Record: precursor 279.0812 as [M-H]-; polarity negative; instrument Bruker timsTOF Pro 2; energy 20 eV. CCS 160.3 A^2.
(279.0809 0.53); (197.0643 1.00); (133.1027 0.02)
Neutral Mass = 280.0882
Candidate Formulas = C13H16N2O3S (+1.1 ppm), C9H15F2N4O2P (-5.7 ppm), C15H17ClO3 (+6.6 ppm), C11H13FN6S (-7.7 ppm), C9H16N2O8 (-7.8 ppm); 35 CHNOPSFCl formulas within 10 ppm
Formula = C13H16N2O3S
Fragments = 197.0643 C10H13O2S-
Name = 2-tert-butyl-N-(1,2-oxazol-3-yl)benzene-1-sulfonamide
Smiles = CC(C)(C)c1ccccc1S(=O)(=O)Nc1ccon1
